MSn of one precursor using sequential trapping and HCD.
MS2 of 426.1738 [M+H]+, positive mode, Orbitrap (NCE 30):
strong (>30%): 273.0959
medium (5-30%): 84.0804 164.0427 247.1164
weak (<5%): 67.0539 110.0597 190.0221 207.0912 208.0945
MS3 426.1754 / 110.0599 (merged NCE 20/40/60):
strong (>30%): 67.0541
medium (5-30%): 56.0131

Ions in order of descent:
C19H23F3N5O3+, minus C13H15F3N4O2 gives C6H8NO+
Formula: C19H22F3N5O3
Smiles: FC(F)(F)c1cc(NC2CCN(C(=O)Nc3ccc(OC)c(OC)c3)CC2)ncn1
